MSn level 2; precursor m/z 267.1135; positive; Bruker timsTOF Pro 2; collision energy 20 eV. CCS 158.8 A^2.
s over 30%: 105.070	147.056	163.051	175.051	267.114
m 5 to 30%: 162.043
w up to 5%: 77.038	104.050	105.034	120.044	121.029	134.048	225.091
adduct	[M+H]+
formula	C16H14N2O2
precursor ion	C16H15N2O2+
smiles	Cc1ccccc1COc1cccc(-c2nnco2)c1
